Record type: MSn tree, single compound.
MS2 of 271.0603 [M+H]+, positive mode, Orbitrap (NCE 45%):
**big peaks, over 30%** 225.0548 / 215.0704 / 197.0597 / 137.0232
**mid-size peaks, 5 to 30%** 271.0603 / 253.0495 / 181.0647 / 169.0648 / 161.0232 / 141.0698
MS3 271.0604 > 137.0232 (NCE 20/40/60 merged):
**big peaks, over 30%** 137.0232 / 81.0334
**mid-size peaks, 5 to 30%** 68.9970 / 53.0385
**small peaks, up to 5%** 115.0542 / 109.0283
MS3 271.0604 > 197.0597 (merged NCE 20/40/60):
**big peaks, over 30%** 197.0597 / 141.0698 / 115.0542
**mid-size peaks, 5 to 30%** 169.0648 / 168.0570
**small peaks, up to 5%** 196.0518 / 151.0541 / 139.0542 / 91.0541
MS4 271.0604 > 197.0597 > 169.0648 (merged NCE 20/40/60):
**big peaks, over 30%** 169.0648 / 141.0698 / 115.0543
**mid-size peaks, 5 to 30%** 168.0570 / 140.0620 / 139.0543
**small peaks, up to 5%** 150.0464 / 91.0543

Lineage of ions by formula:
C15H11O5+ -(C8H6O2)-> C7H5O3+
C15H11O5+ -(C2H2O3)-> C13H9O2+ -(CO)-> C12H9O+
Formula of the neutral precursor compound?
C15H10O5
What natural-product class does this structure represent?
Shikimates and Phenylpropanoids / Flavonoids / Aurones
Tentative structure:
Oc1ccc2c(c1)OC(=Cc1ccc(O)c(O)c1)C2=O
Known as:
Sulfuretin
Reported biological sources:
Toxicodendron vernicifluum, Dalbergia odorifera, Astragalus microcephalus and others
